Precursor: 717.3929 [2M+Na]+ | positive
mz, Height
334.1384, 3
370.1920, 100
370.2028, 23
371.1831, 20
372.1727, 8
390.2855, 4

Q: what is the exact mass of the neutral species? 347.2009. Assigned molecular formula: C19H26FN3O2. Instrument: Bruker timsTOF Pro 2. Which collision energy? 40 eV. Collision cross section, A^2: 262.0.
